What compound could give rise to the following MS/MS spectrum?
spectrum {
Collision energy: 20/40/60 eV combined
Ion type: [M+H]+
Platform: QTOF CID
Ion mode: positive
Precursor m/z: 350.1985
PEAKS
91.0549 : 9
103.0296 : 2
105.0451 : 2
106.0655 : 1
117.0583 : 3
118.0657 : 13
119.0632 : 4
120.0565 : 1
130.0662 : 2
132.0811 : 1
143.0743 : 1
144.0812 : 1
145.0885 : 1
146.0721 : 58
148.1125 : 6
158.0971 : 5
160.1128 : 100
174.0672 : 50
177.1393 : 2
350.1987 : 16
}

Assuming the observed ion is [M+H]+, M is 350.1985 - 1.0073 = 349.1912 Da.
Neutral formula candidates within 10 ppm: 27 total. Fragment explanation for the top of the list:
C17H24FN5O2 -0.5 ppm, 98%
C18H28N3O2P -2.0 ppm, 98%
C19H28ClN3O -2.5 ppm, 100%
C20H23N5O +2.8 ppm, 98%
Coverage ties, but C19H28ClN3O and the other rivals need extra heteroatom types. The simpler C20H23N5O is right (+2.8 ppm; RDBE 12).
Which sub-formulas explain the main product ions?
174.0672 C9H8N3O+, loss of C11H16N2
160.1128 C11H14N+, loss of C9H10N4O
158.0971 C11H12N+, loss of C9H12N4O
148.1125 C10H14N+, loss of C10H10N4O
146.0721 C8H8N3+, loss of C12H16N2O
118.0657 C8H8N+, loss of C12H16N4O
117.0583 C8H7N+, loss of C12H17N4O
91.0549 C7H7+, loss of C13H17N5O; benzyl/tropylium
Fragment-to-structure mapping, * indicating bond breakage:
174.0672 *C(=O)CN(C)c1ccc(C#N)cn1
160.1128 *Cc1ccccc1N1CCCC1
158.0971 *Cc1ccccc1N1CCCC1
148.1125 *c1ccccc1N1CCCC1
So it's CN(CC(=O)NCc1ccccc1N1CCCC1)c1ccc(C#N)cn1, which fits C20H23N5O.
